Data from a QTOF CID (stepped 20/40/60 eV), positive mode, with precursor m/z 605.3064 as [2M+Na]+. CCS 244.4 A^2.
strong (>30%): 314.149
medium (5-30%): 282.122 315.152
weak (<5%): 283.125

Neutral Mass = 291.1583
Formula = C15H21N3O3
Smiles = COC(C)(C)CC(=O)Nc1ccc(N2CCCC2=O)cn1
